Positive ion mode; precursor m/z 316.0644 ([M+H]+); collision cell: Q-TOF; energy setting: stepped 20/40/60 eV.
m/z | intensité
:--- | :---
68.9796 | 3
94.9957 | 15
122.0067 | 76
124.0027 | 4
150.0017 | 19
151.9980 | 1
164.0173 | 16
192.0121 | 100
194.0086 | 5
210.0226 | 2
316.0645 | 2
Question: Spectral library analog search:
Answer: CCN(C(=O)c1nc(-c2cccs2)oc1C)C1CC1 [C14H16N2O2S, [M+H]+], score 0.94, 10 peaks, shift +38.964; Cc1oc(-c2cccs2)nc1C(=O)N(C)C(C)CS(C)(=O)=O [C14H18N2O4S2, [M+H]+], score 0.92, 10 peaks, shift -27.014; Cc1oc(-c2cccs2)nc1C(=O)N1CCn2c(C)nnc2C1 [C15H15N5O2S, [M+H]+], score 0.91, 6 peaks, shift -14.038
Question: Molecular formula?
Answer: C16H13NO4S
Question: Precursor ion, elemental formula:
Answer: C16H14NO4S+
Question: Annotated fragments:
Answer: 192.0121 C9H6NO2S+; 164.0173 C8H6NOS+; 150.0017 C7H4NOS+; 124.0027 C5H2NO3+; 122.0067 C6H4NS+
Question: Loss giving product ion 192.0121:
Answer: C7H8O2
Question: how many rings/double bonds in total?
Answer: 11
Question: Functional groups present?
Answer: ester; methoxy; benzene ring; thiophene
Question: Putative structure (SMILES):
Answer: COc1ccc(OC(=O)c2nc(-c3cccs3)oc2C)cc1
